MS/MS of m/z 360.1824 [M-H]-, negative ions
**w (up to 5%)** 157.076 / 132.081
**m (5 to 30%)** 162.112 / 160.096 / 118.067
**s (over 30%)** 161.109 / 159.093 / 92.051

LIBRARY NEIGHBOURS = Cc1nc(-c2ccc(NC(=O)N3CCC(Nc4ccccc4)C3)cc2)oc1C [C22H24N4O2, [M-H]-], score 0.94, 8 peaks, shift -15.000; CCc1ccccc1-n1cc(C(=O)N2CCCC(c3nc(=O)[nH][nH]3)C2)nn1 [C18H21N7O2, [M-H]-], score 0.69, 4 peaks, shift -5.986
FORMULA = C21H23N5O
FRAGMENTS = 161.109 C10H13N2-; 159.093 C10H11N2-; 92.051 C6H6N-
GROUPS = aniline nitrogen, urea, benzene ring, pyrrolidine, pyrazole
SMILES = Cc1c(NC(=O)N2CCC(Nc3ccccc3)C2)cnn1-c1ccccc1
INSTRUMENT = Bruker timsTOF Pro 2
COLLISION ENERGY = 40 eV
CCS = 194.7
